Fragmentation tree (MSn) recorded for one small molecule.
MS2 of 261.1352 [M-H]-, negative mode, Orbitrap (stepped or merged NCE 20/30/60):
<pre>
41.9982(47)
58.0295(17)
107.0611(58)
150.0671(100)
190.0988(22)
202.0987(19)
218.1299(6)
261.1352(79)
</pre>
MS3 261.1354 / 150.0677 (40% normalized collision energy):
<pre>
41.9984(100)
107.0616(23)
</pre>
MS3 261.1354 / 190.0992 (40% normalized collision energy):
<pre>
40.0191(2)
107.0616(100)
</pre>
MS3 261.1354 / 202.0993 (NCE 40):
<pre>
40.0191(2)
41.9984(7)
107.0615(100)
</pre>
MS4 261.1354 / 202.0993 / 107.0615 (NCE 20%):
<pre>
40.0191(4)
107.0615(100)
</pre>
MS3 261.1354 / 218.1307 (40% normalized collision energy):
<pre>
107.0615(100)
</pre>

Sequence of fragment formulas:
C13H17N4O2-, minus C6H9NO gives C7H8N3O-
C13H17N4O2-, minus C3H5NO gives C10H12N3O-
C13H17N4O2-, minus C2H5NO gives C11H12N3O-, minus C5H5NO gives C6H7N2-
C13H17N4O2-, minus CHNO gives C12H16N3O-
Molecular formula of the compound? C13H18N4O2. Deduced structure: Cc1ncc(C(=O)NC2(CC(N)=O)CCC2)c(C)n1.
